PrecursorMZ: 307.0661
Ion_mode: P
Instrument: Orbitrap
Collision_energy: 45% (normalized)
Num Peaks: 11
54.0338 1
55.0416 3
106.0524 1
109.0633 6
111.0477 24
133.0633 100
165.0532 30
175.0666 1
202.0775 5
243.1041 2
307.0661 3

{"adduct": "[M+H]+", "formula": "C13H11FN4O2S", "groups": "aniline nitrogen; sulfonamide; benzene ring; pyridine; aryl fluoride", "smiles": "c1cc(NS(=O)(=O)c2ccc3nnc(C)n3c2)ccc1F"}
